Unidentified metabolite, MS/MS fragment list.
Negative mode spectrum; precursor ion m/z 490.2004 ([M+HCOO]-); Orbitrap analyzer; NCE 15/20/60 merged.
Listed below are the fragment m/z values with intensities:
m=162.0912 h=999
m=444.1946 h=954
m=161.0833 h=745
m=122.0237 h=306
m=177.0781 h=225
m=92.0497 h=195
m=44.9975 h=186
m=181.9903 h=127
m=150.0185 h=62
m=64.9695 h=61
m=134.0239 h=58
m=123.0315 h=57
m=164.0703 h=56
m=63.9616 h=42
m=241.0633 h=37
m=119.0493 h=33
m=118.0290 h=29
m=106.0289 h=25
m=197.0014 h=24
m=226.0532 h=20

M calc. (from [M+HCOO]-): 490.2004 - 44.9982 = 445.2022 Da
Exam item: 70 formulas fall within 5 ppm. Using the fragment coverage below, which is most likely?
C18H32ClN7O2S -1.1 ppm, 100%
C19H35F3NO3PS -1.2 ppm, 95%
C21H33F2N3OS2 -2.5 ppm, 100%
C26H28ClN5 -2.5 ppm, 94%
C23H31N3O4S -3.0 ppm, 100%
Coverage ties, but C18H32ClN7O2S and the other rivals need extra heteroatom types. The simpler C23H31N3O4S is right (-3.0 ppm; RDBE 10).
Taking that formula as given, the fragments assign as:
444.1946 C23H30N3O4S-, loss of formic acid from the adduct (CH2O2)
181.9903 C7H4NO3S-, loss of C17H28N2O3
162.0912 C10H12NO-, loss of C14H20N2O5S
92.0497 C6H6N-, loss of C18H26N2O6S
64.9695 HO2S-, loss of C24H31N3O4
Correct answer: CC(C)C(=O)Nc1ccc(S(=O)(=O)NCCCN2CCOC(c3ccccc3)C2)cc1 with formula C23H31N3O4S
